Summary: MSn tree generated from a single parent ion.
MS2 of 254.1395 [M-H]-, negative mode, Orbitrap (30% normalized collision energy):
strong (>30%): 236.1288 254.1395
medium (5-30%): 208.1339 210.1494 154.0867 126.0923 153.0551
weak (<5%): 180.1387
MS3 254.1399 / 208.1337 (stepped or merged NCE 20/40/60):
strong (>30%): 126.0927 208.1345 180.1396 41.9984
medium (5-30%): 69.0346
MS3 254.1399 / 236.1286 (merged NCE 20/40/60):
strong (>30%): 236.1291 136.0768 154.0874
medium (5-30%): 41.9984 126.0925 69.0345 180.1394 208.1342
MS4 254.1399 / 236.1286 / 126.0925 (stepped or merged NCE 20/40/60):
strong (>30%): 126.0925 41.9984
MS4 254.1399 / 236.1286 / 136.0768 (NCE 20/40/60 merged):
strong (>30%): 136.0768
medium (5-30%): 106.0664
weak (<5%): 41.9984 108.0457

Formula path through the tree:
C13H20NO4-, minus CH2O2 gives C12H18NO2-
C13H20NO4-, minus H2O gives C13H18NO3-, minus C6H6O2 gives C7H12NO-
C13H20NO4-, minus H2O gives C13H18NO3-, minus C5H8O2 gives C8H10NO-
{"formula": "C13H21NO4", "smiles": "O=C(O)C1CCCC(C(=O)NCC2(CO)CC2)C1"}
